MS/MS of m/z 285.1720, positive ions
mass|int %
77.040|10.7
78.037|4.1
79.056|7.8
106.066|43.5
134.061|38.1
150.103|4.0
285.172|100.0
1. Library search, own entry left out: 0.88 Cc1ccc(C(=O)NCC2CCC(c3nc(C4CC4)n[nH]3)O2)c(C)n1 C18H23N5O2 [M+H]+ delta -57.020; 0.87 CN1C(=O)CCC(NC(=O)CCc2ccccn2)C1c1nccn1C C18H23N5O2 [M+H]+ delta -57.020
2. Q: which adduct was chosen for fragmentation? [M+H]+
3. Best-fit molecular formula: C16H20N4O
4. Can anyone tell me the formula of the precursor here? C16H21N4O+
5. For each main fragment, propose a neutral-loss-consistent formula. 150.103 C8H12N3+; 134.061 C8H8NO+; 106.066 C7H8N+; 77.040 C6H5+
6. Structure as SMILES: CCc1cncc(C(=O)N2CCCC(c3ccn[nH]3)C2)c1
7. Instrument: Bruker timsTOF Pro 2
8. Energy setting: stepped 20/40/60 eV
9. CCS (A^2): 170.3
